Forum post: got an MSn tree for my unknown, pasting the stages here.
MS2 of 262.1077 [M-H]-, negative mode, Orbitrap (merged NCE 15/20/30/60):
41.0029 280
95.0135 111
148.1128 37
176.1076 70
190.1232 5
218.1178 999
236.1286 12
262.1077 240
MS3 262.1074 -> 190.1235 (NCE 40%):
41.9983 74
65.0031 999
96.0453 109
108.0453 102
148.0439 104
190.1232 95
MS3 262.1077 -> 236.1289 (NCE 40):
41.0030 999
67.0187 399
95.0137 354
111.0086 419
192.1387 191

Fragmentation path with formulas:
C14H16NO4- -(C2O3)-> C12H16NO-
Formula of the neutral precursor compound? C14H17NO4
Proposed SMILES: O=C(O)c1ccc(C(=O)N2CC3CCCCC3C2)o1
